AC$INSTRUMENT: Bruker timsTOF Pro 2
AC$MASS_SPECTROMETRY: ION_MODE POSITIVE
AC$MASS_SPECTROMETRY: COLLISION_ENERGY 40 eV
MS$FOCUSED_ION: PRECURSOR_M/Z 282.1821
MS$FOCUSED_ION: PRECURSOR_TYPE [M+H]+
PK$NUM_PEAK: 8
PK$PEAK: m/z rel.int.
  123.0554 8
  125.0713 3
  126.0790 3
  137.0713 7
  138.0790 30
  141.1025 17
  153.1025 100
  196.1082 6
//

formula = C14H23N3O3
name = N-[(3-ethyl-5-methoxy-1-methyl-1H-pyrazol-4-yl)methyl]-1-hydroxycyclopentane-1-carboxamide
smiles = CCc1nn(C)c(OC)c1CNC(=O)C1(O)CCCC1
